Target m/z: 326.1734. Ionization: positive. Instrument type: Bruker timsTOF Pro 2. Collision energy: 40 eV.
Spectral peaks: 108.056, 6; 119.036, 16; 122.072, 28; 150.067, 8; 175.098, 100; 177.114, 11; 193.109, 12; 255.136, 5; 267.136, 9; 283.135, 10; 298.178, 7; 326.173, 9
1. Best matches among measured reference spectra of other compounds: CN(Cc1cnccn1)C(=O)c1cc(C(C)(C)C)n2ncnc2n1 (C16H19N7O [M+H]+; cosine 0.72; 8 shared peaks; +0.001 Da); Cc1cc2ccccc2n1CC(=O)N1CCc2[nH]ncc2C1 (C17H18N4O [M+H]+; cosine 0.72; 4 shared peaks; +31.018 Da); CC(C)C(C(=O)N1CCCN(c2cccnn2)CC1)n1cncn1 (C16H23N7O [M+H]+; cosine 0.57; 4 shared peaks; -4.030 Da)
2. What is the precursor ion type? [M+H]+
3. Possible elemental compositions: C16H19N7O (+3.1 ppm), C18H25F2NS (-4.5 ppm), C14H29FNO2PS (+6.3 ppm); 32 CHNOPSFCl formulas within 10 ppm
4. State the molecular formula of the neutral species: C16H19N7O
5. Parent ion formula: C16H20N7O+
6. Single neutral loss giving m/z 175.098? C7H9N3O
7. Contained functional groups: amide; pyrimidine
8. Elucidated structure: CN(Cc1ncccn1)C(=O)c1cc(C(C)(C)C)n2ncnc2n1
